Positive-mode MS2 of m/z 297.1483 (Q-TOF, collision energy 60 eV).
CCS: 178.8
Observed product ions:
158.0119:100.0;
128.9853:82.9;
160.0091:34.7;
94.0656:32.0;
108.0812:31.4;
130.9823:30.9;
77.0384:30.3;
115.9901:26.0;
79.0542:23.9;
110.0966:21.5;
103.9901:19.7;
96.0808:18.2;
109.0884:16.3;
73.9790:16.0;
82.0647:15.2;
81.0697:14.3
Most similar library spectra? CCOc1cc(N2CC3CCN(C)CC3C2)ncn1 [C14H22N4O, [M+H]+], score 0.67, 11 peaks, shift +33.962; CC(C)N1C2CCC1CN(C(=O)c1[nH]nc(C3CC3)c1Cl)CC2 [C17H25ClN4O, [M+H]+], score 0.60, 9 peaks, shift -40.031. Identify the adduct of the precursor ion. [M+H]+. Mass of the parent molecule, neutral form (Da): 296.1404. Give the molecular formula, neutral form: C14H21ClN4O. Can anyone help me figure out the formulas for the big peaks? 158.0119 C5H5ClN3O+; 128.9853 C4H2ClN2O+; 94.0656 C6H8N+. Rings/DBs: 6. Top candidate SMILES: CCOc1nc(N2CC3CCN(C)CC3C2)ncc1Cl. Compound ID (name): rac-2-[(3aR,7aR)-5-methyl-octahydro-1H-pyrrolo[3,4-c]pyridin-2-yl]-5-chloro-4-ethoxypyrimidine.
